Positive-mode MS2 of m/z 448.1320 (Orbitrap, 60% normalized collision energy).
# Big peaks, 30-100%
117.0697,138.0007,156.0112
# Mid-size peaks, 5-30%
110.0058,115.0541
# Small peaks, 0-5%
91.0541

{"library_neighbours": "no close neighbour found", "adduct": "[M]+", "formula": "C24H22N3O4S+", "fragments": "156.0112 C6H6NO2S+; 138.0007 C6H4NOS+; 117.0697 C9H9+; 115.0541 C9H7+; 110.0058 C5H4NS+; 91.0541 C7H7+", "diagnostic_ions": "91.0541 = benzyl/tropylium", "smiles": "COc1ccccc1N1C(=O)C2SC=CC2=[N+](CC(=O)NC2CCc3ccccc32)C1=O"}
